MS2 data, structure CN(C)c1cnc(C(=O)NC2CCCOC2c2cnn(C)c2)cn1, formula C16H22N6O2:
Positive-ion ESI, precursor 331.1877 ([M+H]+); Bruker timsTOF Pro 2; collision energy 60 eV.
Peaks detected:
LARGE: 95.0607 [C5H7N2+]. MEDIUM: 80.0371 [C4H4N2+] / 109.0770 [C6H9N2+] / 137.0716 [C7H9N2O+]. SMALL: 82.0655 [C5H8N+] / 83.0610 [C4H7N2+] / 122.0715 [C6H8N3+] / 123.0558 [C6H7N2O+] / 150.0667 [C7H8N3O+] / 165.1028 [C9H13N2O+].
